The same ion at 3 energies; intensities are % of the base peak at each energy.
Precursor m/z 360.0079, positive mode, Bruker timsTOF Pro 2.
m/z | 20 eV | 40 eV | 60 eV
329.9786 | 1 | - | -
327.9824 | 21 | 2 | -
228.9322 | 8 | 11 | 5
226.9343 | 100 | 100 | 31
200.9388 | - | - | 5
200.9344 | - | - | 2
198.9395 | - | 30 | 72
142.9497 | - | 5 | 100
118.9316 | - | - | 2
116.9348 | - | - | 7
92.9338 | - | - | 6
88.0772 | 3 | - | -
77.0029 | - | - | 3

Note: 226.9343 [C8H4BrO3+] is the top peak at low CE, replaced by 142.9497 [C5H4Br+] once the energy is high.
adduct: [M+H]+
fragments: 327.9824 C12H11BrNO5+, 226.9343 C8H4BrO3+, 198.9395 C7H4BrO2+, 142.9497 C5H4Br+
formula: C13H14BrNO6
name: 2-[1-(7-bromo-1,3-dioxaindan-5-yl)-N-(2-methoxyethyl)formamido]acetic acid
smiles: COCCN(CC(=O)O)C(=O)c1cc(Br)c2c(c1)OCO2
